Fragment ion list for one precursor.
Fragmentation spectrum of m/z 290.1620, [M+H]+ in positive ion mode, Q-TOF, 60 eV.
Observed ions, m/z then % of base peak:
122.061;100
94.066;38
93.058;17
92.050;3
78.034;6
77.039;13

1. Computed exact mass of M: 289.1539
2. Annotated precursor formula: C14H20N5O2+
3. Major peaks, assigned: 122.061 C7H8NO+, 94.066 C6H8N+, 93.058 C6H7N+, 78.034 C5H4N+, 77.039 C6H5+
4. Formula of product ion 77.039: C6H5+
5. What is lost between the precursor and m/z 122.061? C7H12N4O
6. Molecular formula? C14H19N5O2
7. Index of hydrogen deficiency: 8
8. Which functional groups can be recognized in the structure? amide, methoxy, pyrrolidine
9. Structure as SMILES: COC1CN(C(=O)c2c(C)ccn2C)CC1c1c[nH]nn1
10. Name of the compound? 4-[(3S,4S)-1-(1,3-dimethyl-1H-pyrrole-2-carbonyl)-4-methoxypyrrolidin-3-yl]-1H-1,2,3-triazole
